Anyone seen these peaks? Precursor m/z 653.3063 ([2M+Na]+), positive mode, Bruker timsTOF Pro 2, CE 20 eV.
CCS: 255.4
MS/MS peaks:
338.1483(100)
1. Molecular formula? C17H21N3O3
